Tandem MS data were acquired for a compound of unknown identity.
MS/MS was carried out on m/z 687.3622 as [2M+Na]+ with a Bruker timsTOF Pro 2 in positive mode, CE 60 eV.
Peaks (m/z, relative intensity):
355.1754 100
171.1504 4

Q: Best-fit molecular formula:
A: C17H24N4O3
Q: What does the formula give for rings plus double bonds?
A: 8
Q: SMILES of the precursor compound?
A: CCN(CC)C(=O)CN(C)c1nc2ccccc2c(=O)n1CCO
